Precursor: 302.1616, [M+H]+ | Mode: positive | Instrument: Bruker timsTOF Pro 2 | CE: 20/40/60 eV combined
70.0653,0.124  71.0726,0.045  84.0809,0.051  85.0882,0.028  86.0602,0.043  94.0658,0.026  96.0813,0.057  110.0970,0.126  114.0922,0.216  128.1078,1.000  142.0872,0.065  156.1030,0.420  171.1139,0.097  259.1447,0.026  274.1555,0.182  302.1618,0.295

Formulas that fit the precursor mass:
C15H19N5O2 (+1.5 ppm), C14H23NO6 (+5.9 ppm), C9H21F2N5O4 (-6.1 ppm), C8H24N5O5P (+9.4 ppm), C12H23N5O2S (-9.7 ppm); 23 CHNOPSFCl formulas within 10 ppm
Give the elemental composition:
C15H19N5O2
Fragment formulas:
156.1030 C8H14NO2+, 128.1078 C7H14NO+, 114.0922 C6H12NO+
Translate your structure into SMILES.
CC1CN(C(=O)Cn2nnc(-c3ccccc3)n2)CC(C)O1
